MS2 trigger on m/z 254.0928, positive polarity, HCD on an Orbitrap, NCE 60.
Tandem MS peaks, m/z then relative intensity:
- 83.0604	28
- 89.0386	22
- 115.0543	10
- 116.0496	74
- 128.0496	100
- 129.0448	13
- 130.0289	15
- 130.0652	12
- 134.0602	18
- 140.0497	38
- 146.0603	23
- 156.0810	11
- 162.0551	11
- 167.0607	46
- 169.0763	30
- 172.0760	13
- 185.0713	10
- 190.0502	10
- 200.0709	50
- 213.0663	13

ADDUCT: [M+H]+
FORMULA: C14H11N3O2
GROUPS: carboxylic acid; benzene ring; pyridine; imidazole
SMILES: Cc1nccn1-c1cc(C(=O)O)c2ccccc2n1
NAME: 2-(2-methyl-1H-imidazol-1-yl)quinoline-4-carboxylic acid
